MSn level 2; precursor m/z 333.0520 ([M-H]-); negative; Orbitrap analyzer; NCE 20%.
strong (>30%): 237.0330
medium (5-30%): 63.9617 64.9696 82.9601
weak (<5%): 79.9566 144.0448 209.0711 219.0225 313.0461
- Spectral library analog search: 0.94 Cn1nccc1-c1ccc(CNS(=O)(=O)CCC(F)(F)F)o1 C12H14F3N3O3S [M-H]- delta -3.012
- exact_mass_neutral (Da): 334.0599
- Formulas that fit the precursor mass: C13H13F3N2O3S (-1.9 ppm), C13H16ClF5S (+3.4 ppm), C19H11FN2OS (+5.0 ppm); 52 CHNOPSFCl formulas within 5 ppm
- Formula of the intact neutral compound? C13H13F3N2O3S
- Product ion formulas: 237.0330 C10H9N2O3S-; 219.0225 C10H7N2O2S-; 144.0448 C9H6NO-
- Translate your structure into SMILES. O=S(=O)(CCC(F)(F)F)NCc1cncc(-c2ccco2)c1
